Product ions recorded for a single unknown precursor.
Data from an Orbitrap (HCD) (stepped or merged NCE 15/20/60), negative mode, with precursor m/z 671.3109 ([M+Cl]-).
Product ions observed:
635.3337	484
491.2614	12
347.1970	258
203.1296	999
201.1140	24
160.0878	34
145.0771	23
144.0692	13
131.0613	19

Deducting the [M+Cl]- adduct from the precursor gives 671.3109 - 34.9694 = 636.3415 Da.
232 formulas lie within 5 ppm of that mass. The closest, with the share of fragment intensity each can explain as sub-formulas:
C32H45ClN10O2 -0.1 ppm, 100%
C31H45N10O3P +0.2 ppm, 100%
C38H40N10 -3.5 ppm, 100%
Parsimony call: C38H40N10 (-3.5 ppm, RDBE 24) beats C32H45ClN10O2, which covers the fragments equally but needs more heteroatom kinds.
Fragments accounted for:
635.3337 C38H39N10-, loss of hydrogen chloride (ClH)
347.1970 C20H23N6-, loss of C18H17ClN4
160.0878 C9H10N3-, loss of C29H30ClN7
The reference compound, Cc1ccc2nc(CN(CCN(Cc3nc4ccc(C)cc4[nH]3)Cc3nc4ccc(C)cc4[nH]3)Cc3nc4ccc(C)cc4[nH]3)[nH]c2c1, has the formula C38H40N10.
